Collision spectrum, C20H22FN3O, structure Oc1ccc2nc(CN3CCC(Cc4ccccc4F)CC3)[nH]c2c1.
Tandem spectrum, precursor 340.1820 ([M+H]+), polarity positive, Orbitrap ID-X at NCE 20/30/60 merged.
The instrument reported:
44.0495:11 <C2H6N+>
70.0650:29 <C4H8N+>
96.0807:3 <C6H10N+>
109.0448:19 <C7H6F+>
120.0444:2
147.0554:48 <C8H7N2O+>
194.1342:64 <C12H17FN+>
206.1344:100 <C13H17FN+>
340.1822:17 <C20H23FN3O+>
